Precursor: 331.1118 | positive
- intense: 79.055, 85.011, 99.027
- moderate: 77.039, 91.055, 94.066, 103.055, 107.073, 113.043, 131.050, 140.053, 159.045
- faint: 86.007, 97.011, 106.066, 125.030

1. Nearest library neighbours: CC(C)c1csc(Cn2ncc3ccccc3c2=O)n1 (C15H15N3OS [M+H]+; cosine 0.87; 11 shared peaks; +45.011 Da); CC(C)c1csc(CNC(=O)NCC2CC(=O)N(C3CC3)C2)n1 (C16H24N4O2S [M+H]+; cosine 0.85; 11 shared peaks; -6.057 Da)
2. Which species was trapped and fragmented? [M+H]+
3. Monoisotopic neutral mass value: 330.1038
4. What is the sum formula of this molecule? C17H18N2O3S
5. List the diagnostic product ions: 77.039 = phenyl
6. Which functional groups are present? amide; alcohol; benzene ring; furan; thiazole
7. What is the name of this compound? 3-(hydroxymethyl)-N-{[4-(propan-2-yl)-1,3-thiazol-2-yl]methyl}-1-benzofuran-2-carboxamide
8. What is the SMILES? CC(C)c1csc(CNC(=O)c2oc3ccccc3c2CO)n1
9. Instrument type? Bruker timsTOF Pro 2
10. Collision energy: 60 eV
11. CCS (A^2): 180.5
